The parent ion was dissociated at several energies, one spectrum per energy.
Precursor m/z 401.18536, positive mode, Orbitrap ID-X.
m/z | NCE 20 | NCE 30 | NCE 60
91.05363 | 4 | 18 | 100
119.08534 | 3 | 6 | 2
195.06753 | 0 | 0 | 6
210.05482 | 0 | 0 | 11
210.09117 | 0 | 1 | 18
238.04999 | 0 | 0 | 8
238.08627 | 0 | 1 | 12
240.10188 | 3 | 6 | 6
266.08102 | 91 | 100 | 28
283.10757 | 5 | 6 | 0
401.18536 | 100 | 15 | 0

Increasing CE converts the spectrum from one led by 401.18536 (C25H25N2O3+) to one led by 91.05363 (C7H7+).
Question: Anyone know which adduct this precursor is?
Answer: [M+H]+
Question: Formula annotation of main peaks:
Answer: 266.08102 C16H12NO3+; 238.08627 C15H12NO2+; 210.09117 C14H12NO+; 210.05482 C13H8NO2+; 91.05363 C7H7+
Question: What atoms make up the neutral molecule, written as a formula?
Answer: C25H24N2O3
Question: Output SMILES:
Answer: CCN1C(=O)c2ccccc2Oc2ccc(C(=O)NCC(C)c3ccccc3)cc21
Question: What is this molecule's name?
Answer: 10-ETHYL-11-OXO-N-(2-PHENYLPROPYL)-10,11-DIHYDRODIBENZO[B,F][1,4]OXAZEPINE-8-CARBOXAMIDE
